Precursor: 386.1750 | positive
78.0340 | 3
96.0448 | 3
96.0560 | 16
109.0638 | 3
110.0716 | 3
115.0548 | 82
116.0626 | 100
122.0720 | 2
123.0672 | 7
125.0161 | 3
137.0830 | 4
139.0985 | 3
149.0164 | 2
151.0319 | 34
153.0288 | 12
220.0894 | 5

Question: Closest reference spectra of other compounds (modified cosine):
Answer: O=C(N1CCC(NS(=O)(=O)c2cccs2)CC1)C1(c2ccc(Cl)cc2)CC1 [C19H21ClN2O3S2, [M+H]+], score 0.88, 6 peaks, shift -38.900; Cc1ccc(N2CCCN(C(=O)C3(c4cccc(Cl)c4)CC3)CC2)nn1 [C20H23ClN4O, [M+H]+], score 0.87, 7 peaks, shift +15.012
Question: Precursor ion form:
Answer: [M+H]+
Question: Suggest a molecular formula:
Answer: C20H24ClN5O
Question: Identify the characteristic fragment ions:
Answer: 125.0161 = chlorobenzyl
Question: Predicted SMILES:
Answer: CN(Cc1nccc(N)n1)C1CCN(C(=O)C2(c3cccc(Cl)c3)CC2)C1
Question: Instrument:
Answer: Bruker timsTOF Pro 2
Question: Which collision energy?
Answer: 60 eV
Question: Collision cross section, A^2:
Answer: 183.7
